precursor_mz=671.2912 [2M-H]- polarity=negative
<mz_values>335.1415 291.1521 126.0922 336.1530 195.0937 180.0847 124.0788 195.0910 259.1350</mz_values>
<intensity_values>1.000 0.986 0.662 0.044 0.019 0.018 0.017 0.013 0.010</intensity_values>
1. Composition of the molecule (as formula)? C17H21FN2O4
2. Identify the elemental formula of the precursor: C34H41F2N4O8-
3. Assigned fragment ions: 335.1415 C17H20FN2O4-, 126.0922 C7H12NO-
4. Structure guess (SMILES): CC(NC(=O)CN1CCCCCC1=O)(C(=O)O)c1ccc(F)cc1
5. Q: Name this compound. 2-(4-fluorophenyl)-2-[2-(2-oxoazepan-1-yl)acetamido]propanoic acid
6. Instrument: Bruker timsTOF Pro 2
7. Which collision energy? 20/40/60 eV combined
8. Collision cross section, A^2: 248.4
